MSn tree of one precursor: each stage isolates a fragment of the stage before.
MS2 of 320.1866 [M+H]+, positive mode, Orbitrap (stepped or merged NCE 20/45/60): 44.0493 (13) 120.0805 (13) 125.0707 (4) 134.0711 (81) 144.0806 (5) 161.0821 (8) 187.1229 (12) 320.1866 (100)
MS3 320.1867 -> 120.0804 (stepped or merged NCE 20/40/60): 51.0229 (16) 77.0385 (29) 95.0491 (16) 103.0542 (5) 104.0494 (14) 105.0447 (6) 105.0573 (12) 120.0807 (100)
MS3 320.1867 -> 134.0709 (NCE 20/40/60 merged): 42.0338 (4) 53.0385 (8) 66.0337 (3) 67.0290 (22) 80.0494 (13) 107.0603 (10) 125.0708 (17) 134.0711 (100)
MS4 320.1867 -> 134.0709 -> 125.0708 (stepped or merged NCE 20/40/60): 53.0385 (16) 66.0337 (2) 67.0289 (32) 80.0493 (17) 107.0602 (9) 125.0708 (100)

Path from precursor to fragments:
C19H22N5+ -(C12H14N2)-> C7H8N3+
{"formula": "C19H21N5", "smiles": "Cc1cc(N2CCN(c3nccc4ccccc34)CC2)nc(C)n1"}
